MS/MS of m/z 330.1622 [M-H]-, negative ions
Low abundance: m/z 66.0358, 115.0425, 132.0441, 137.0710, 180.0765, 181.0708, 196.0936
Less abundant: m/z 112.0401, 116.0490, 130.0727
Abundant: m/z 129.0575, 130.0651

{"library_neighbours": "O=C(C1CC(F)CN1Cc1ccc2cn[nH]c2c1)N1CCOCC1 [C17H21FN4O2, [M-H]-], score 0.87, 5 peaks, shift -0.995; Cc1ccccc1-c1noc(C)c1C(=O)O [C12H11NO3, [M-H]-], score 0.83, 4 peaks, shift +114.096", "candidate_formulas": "C18H22FN3O2 (-0.4 ppm), C12H28Cl2FN5 (-3.3 ppm), C11H19F2N9O (+4.3 ppm); 34 CHNOPSFCl formulas within 10 ppm", "formula": "C18H22FN3O2", "name": "4-{[(2S,4R)-4-fluoro-2-(morpholine-4-carbonyl)pyrrolidin-1-yl]methyl}-1H-indole", "smiles": "O=C(C1CC(F)CN1Cc1cccc2[nH]ccc12)N1CCOCC1", "instrument": "Bruker timsTOF Pro 2", "collision_energy": "60 eV", "ccs": "172.7"}
